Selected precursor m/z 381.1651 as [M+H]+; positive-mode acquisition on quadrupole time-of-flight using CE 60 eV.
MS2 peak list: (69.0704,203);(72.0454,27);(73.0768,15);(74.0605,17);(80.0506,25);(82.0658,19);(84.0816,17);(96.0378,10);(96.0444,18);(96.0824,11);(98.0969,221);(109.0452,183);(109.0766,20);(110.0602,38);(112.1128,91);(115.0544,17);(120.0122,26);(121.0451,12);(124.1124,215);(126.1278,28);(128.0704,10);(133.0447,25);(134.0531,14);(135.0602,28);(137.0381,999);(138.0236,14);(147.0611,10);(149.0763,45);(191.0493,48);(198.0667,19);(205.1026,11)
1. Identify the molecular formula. C19H25FN2O3S
2. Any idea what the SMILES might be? O=C(C1CCC1c1ccc(F)cc1)N1CC(S(=O)(=O)NC2CCCC2)C1
3. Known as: N-cyclopentyl-1-[2-(4-fluorophenyl)cyclobutanecarbonyl]azetidine-3-sulfonamide
